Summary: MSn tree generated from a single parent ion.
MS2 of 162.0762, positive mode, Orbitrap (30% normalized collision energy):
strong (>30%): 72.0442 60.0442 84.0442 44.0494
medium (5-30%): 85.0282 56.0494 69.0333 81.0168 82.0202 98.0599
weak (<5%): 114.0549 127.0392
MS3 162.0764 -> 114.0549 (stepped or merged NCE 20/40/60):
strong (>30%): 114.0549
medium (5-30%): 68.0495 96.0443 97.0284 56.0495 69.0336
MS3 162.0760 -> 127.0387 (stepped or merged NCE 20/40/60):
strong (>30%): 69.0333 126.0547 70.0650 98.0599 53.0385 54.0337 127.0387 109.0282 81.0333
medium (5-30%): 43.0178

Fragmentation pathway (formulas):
C6H12NO4+ -(CH4O2)-> C5H8NO2+
C6H12NO4+ -(H5NO)-> C6H7O3+
adduct: [M+H-H2O]+
formula: C6H13NO5
class: Organic oxygen compounds > Organooxygen compounds > Carbohydrates and carbohydrate conjugates
np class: Carbohydrates; Aminosugars and aminoglycosides; Aminosugars
smiles: NC(C=O)C(O)C(O)C(O)CO
reported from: Escherichia coli
